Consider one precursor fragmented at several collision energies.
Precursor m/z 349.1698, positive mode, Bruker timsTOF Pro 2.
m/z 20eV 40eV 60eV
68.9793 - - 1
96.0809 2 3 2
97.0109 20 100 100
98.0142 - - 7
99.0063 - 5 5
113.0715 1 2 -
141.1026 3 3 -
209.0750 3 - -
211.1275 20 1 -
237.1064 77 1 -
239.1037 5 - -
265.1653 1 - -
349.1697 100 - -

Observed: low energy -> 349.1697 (C17H25N4O2S+) base peak; high energy -> 97.0109 (C5H5S+) base peak.
Which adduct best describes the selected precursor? [M+H]+. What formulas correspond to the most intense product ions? 237.1064 C12H17N2OS+; 211.1275 C11H19N2S+; 97.0109 C5H5S+. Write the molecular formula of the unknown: C17H24N4O2S. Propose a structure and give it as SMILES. Cc1cc(CNC(=O)NCC2CCCN(Cc3cccs3)C2)no1. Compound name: 3-[(5-methyl-1,2-oxazol-3-yl)methyl]-1-({1-[(thiophen-2-yl)methyl]piperidin-3-yl}methyl)urea.
